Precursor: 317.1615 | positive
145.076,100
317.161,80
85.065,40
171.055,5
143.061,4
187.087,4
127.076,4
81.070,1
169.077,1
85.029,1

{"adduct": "[M+H]+", "formula": "C16H20N4O3", "smiles": "c1cc(-n2cc(CO)nn2)ccc1NC(=O)CC1CCCCO1", "instrument": "Bruker timsTOF Pro 2", "collision_energy": "20 eV", "ccs": "186.3"}
